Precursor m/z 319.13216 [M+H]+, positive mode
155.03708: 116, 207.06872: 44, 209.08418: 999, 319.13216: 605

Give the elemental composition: C16H19ClN4O. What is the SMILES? Cc1cnc(OCC2CCCN(c3ccncc3Cl)C2)nc1. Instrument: Orbitrap ID-X. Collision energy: NCE 20%.
